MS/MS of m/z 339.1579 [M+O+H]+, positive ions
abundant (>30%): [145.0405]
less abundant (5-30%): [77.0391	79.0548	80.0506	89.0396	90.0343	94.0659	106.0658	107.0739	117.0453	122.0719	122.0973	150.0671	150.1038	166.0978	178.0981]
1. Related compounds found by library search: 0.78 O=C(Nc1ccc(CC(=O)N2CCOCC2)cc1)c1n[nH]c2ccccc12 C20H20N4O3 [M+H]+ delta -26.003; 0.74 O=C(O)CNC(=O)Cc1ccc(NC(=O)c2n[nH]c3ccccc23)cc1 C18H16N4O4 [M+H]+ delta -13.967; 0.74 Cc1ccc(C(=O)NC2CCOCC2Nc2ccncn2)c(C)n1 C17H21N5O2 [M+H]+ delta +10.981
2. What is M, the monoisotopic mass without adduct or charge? 322.1542
3. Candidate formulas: C13H26N2O5S (-1.7 ppm), C17H18N6O (+4.7 ppm), C18H23FO4 (-7.2 ppm); 37 CHNOPSFCl formulas within 10 ppm
4. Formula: C17H18N6O
5. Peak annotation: 145.0405 C8H5N2O+, 122.0719 C6H8N3+, 117.0453 C7H5N2+, 90.0343 C6H4N+, 77.0391 C6H5+
6. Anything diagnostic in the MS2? 77.0391 = phenyl
7. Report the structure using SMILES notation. c1ccc2c(C(=O)N3CCc4nnc(NCC)cc4C3)n[nH]c2c1
8. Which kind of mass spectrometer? Bruker timsTOF Pro 2
9. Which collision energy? 60 eV
10. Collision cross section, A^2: 185.5
